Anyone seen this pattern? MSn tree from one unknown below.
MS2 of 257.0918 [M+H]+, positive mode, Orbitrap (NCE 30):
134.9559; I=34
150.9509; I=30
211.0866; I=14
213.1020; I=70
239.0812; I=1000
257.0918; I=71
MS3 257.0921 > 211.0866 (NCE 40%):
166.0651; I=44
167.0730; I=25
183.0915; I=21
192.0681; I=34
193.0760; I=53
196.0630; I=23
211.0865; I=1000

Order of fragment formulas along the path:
C14H13N2O3+ -(CH2O2)-> C13H11N2O+
{"formula": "C14H12N2O3", "smiles": "Cc1cccc(C(=O)O)c1NC(=O)c1ccncc1"}
